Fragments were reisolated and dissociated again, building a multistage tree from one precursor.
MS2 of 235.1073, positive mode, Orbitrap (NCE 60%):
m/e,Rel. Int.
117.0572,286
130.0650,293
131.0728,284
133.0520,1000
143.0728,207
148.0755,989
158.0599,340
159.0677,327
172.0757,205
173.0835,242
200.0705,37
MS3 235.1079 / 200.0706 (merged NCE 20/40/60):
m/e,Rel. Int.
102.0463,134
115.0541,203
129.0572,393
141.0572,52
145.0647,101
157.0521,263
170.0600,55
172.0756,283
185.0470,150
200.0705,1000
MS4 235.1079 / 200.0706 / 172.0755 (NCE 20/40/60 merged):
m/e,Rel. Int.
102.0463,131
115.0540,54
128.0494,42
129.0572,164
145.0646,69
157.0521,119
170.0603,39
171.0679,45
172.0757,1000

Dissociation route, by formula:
C12H15N2O3+, minus H5NO gives C12H10NO2+, minus CO gives C11H10NO+
{"adduct": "[M+H]+", "formula": "C12H14N2O3", "class": "Indoles and derivatives", "np_class": "Amino acids and Peptides / Small peptides", "smiles": "COc1ccc2[nH]cc(CC(N)C(=O)O)c2c1", "name": "5-Methoxy-dl-tryptophan"}
